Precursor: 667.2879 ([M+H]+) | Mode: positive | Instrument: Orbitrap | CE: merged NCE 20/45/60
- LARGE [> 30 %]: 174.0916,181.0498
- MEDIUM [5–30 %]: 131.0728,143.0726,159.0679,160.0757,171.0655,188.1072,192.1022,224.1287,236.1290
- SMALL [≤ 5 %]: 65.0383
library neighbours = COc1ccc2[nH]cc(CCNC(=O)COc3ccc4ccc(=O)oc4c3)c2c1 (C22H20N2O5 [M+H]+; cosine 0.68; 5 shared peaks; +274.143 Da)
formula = C35H42N2O11
fragments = 181.0498 C9H9O4+, 174.0916 C11H12NO+, 159.0679 C10H9NO+
name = syrosingopine
smiles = CCOC(=O)Oc1c(OC)cc(C(=O)OC2CC3CN4CCc5c([nH]c6cc(OC)ccc56)C4CC3C(C(=O)OC)C2OC)cc1OC
